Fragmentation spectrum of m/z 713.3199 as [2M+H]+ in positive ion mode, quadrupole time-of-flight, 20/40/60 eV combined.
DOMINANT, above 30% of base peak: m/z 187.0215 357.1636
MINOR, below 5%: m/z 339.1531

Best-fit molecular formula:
C20H24N2O2S
Precursor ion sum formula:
C40H49N4O4S2+
Molecular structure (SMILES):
CC(C)(C)C1NC(=O)CCC1NC(=O)c1ccc(-c2ccccc2)s1
Assigned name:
N-[(2S,3R)-2-tert-butyl-6-oxopiperidin-3-yl]-5-phenylthiophene-2-carboxamide
